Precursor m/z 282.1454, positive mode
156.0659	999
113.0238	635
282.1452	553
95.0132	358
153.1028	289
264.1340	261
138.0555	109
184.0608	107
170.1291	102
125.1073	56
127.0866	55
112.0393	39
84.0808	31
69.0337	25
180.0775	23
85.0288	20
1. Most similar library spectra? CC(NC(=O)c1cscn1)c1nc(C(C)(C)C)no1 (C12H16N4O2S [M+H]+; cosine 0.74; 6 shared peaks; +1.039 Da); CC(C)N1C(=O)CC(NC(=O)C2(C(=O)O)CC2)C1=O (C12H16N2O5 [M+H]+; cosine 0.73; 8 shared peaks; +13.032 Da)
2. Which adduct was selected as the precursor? [M+H]+
3. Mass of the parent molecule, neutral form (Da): 281.1376
4. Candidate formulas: C13H19N3O4 (+2.0 ppm), C14H15N7 (-2.7 ppm), C16H18F3N (-3.6 ppm); 17 CHNOPSFCl formulas within 10 ppm
5. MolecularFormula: C13H19N3O4
6. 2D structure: CC(NC(=O)C1(C(=O)O)CC1)c1nc(C(C)(C)C)no1
7. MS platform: Bruker timsTOF Pro 2
8. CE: stepped 20/40/60 eV
9. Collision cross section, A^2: 165.9
